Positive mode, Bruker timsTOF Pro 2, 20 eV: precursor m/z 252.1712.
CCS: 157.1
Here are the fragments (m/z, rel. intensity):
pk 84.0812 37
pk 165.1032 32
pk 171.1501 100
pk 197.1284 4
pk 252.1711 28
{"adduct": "[M+H]+", "neutral_losses": "C4H9NO (morpholine) to 165.1032", "formula": "C13H21N3O2", "groups": "tertiary amine; urea; morpholine; pyrrolidine; alkyne", "smiles": "C#CCNC(=O)N1CCCC1CN1CCOCC1"}
